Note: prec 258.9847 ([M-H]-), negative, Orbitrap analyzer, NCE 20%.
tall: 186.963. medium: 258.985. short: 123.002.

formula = C8H8N2O4S2
fragments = 186.963 C5H3N2O2S2-
rdbe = 6
smiles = O=S(=O)(NCCC(=O)O)c1ccsc1C#N
